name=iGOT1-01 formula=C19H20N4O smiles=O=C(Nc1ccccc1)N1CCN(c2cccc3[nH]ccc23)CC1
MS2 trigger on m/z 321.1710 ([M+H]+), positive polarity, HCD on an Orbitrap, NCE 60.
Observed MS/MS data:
117.0575:13[C8H7N+] 130.0654:30[C9H8N+] 131.0606:27[C8H7N2+] 156.0685:14[C10H8N2+] 157.0763:63[C10H9N2+] 158.0842:12[C10H10N2+] 159.0920:100[C10H11N2+] 202.1344:28[C12H16N3+]
